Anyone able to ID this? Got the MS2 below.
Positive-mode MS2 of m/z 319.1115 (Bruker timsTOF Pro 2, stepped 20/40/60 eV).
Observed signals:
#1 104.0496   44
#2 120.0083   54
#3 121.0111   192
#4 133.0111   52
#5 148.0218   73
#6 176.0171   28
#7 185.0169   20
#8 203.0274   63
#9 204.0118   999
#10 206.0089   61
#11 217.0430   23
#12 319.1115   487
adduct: [M+H]+
precursor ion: C16H19N2O3S+
formula: C16H18N2O3S
rdbe: 9
smiles: O=C(NCC1CCCOC1)c1ccc(-c2cccs2)[nH]c1=O
